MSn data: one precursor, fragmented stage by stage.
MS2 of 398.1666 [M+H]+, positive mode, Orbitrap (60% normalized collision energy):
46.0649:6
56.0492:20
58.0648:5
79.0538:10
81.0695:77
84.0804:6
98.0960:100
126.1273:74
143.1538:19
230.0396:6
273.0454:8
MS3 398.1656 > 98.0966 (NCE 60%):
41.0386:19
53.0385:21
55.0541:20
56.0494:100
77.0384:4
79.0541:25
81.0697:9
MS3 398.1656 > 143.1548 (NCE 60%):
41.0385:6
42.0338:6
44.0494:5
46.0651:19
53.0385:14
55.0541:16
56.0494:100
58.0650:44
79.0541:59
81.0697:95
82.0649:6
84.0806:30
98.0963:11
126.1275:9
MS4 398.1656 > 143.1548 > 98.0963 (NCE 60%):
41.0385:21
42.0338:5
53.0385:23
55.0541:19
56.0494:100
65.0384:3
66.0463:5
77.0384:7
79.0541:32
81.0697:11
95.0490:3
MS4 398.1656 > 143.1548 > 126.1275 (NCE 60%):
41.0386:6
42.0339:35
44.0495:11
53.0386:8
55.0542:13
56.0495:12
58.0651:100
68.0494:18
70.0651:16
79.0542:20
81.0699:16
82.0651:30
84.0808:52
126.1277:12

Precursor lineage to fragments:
C17H22F6N3O+ -(C11H10F6N2O)-> C6H12N+
C17H22F6N3O+ -(C9H3F6NO)-> C8H19N2+ -(C2H7N)-> C6H12N+
C17H22F6N3O+ -(C9H3F6NO)-> C8H19N2+ -(H3N)-> C8H16N+
Elemental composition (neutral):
C17H21F6N3O
Output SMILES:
CN(C)C1CCCCC1NC(=O)Nc1cc(C(F)(F)F)cc(C(F)(F)F)c1
